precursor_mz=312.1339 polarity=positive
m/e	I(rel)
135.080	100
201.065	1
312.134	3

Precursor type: [M+H]+. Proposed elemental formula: C17H17N3O3. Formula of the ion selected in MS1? C17H18N3O3+. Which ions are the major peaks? 135.080 C9H11O+. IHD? 11. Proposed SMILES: COc1ccc(CCn2cc(-c3nc(C)no3)ccc2=O)cc1. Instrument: Orbitrap ID-X. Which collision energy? NCE 20%.
